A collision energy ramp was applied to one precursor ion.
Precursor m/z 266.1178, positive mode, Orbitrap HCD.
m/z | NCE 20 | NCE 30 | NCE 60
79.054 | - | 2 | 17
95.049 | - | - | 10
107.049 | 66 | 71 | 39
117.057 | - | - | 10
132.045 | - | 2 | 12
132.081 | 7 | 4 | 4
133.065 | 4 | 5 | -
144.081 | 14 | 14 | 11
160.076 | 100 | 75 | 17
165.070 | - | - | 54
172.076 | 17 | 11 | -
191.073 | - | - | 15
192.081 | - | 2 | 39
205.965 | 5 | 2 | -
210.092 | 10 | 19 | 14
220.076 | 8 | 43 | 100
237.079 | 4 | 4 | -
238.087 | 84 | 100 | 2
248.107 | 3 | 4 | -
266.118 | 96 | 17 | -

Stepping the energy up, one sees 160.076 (C10H10NO+) lose its lead to 220.076 (C15H10NO+).
1. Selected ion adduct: [M+H]+
2. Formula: C17H15NO2
3. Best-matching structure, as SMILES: C(=C1C(=O)Nc2ccccc21)c1ccccc1OCC
